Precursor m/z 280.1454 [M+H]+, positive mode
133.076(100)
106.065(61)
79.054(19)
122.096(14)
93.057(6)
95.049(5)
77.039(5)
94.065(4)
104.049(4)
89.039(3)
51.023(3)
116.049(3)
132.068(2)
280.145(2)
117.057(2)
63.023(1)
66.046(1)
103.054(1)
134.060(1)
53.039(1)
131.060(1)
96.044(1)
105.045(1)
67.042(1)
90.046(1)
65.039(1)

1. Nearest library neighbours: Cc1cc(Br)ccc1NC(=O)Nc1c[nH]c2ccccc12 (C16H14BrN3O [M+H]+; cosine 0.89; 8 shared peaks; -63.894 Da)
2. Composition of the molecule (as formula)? C17H17N3O
3. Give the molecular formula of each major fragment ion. 133.076 C8H9N2+, 122.096 C8H12N+, 106.065 C7H8N+, 104.049 C7H6N+, 94.065 C6H8N+, 93.057 C6H7N+, 79.054 C6H7+, 77.039 C6H5+
4. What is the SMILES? CCc1ccc(NC(=O)Nc2c[nH]c3ccccc23)cc1
5. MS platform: Orbitrap ID-X, MSn scans merged into one pseudo-MS2
6. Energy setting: merged NCE 20/30/40/60
